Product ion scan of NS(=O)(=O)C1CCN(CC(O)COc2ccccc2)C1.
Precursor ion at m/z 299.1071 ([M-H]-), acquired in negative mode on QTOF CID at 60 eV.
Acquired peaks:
93.035, int 1000 / 79.981, int 83 / 78.973, int 59
CCS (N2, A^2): 172.3
